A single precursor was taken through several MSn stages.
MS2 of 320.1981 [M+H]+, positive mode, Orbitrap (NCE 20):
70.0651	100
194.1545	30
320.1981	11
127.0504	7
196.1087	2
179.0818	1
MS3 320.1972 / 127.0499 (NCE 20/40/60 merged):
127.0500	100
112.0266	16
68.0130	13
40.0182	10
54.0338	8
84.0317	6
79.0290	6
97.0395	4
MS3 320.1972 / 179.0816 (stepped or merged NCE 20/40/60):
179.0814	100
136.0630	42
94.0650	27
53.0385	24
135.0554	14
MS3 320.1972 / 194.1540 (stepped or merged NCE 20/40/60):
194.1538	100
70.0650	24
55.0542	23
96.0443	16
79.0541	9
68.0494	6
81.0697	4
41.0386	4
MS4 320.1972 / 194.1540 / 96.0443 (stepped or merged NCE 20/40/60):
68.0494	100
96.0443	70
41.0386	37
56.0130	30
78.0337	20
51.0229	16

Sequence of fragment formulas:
C17H26N3O3+, minus C12H19NO gives C5H7N2O2+
C17H26N3O3+, minus C8H15NO gives C9H11N2O2+
C17H26N3O3+, minus C5H6N2O2 gives C12H20NO+, minus C7H14 gives C5H6NO+
Proposed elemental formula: C17H25N3O3
What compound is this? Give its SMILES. COc1nccnc1OC1CCN(C(=O)CCC2CCCC2)C1
